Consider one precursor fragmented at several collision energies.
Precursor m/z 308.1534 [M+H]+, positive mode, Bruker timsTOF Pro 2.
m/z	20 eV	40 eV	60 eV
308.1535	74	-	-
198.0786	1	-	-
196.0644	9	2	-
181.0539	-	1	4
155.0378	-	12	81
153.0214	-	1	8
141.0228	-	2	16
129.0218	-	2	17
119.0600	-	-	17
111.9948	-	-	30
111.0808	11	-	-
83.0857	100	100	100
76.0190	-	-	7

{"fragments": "155.0378 C7H8ClN2+, 141.0228 C6H6ClN2+, 129.0218 C5H6ClN2+, 119.0600 C7H7N2+, 111.9948 C5H3ClN+, 111.0808 C7H11O+, 83.0857 C6H11+", "formula": "C16H22ClN3O", "smiles": "CCC1(C(=O)N2CCN(c3ccc(Cl)cn3)CC2)CCC1"}
